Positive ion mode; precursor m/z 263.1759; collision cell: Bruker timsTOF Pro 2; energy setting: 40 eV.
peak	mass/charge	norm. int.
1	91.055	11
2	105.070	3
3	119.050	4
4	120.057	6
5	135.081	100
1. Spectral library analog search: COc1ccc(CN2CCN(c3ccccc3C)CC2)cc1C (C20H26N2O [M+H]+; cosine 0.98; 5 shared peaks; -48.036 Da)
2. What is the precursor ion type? [M+H]+
3. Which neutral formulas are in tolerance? C15H22N2O2 (+1.9 ppm), C12H23FN2O3 (-2.5 ppm), C14H27ClO2 (-5.1 ppm), C10H23ClN6 (+5.2 ppm), C8H19FN8O (+7.8 ppm); 7 CHNOPSFCl formulas within 10 ppm
4. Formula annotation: C15H22N2O2
5. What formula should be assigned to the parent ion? C15H23N2O2+
6. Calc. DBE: 6
7. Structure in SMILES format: c1(OC)ccc(CN(C)C(=O)C2CCCN2)cc1C
